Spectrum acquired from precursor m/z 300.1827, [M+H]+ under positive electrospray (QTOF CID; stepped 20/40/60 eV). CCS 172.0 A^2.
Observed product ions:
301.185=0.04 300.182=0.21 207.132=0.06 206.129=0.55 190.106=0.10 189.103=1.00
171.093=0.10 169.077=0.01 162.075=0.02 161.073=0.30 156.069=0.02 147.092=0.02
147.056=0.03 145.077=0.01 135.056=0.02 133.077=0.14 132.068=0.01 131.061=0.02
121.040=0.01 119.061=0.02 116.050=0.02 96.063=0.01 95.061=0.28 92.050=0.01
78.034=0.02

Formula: C16H21N5O
Smiles: CC(NC(=O)c1cccnc1N1CCCCC1)c1cn[nH]c1
Name: 2-(piperidin-1-yl)-N-[1-(1H-pyrazol-4-yl)ethyl]pyridine-3-carboxamide
